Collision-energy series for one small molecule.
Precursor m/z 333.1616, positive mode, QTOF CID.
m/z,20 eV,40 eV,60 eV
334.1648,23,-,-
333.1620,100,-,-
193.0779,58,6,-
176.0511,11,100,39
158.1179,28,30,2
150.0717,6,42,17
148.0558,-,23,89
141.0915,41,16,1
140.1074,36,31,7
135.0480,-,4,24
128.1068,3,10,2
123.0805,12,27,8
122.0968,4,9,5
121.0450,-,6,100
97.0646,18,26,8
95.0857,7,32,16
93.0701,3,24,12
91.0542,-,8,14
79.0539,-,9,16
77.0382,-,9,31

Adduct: [M+H]+
Fragments: 193.0779 C10H10FN2O+; 176.0511 C10H7FNO+; 158.1179 C8H16NO2+; 150.0717 C9H9FN+; 148.0558 C9H7FN+; 141.0915 C8H13O2+; 140.1074 C8H14NO+; 135.0480 C8H6FN+
Formula: C18H21FN2O3
Smiles: Cc1ccc(F)c2[nH]c(C(=O)NC3CCOC34CCOCC4)cc12
